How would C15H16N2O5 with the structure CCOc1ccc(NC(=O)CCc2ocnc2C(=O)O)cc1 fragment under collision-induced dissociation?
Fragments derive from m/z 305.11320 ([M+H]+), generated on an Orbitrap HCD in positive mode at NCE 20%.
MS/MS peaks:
medium [5-30%]	259.10760 / 261.12320 / 140.03410 / 243.11267 / 216.10185
strong [30-100%]	138.09120 / 287.10267 / 168.02906
